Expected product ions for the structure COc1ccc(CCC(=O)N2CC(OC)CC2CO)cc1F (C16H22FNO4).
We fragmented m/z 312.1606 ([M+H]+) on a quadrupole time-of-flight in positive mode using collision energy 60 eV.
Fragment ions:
{"m_z": [77.039, 80.050, 82.066, 91.054, 96.038, 100.076, 105.034, 109.045, 124.032, 138.048, 139.056], "i": [15, 4, 13, 4, 7, 9, 15, 8, 5, 4, 100], "assignment": ["C6H5+", "C5H6N+", "C5H8N+", "C7H7+", "C6H5F+", "C5H10NO+", "", "C7H6F+", "C7H5FO+", "C8H7FO+", "C8H8FO+"]}
